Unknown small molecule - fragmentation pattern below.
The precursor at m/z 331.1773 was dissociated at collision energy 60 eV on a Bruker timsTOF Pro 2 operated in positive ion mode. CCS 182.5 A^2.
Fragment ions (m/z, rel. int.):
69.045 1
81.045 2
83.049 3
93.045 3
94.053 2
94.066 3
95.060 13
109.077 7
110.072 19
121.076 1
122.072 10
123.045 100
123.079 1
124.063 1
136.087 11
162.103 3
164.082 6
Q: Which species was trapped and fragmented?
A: [M+H]+
Q: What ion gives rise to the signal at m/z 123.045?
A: C7H7O2+
Q: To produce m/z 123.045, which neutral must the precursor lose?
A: C10H16N4O
Q: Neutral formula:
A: C17H22N4O3
Q: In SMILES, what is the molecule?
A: o1cc(C)c(C(=O)NC2CCOCC2Nc2ccnc(C)n2)c1C
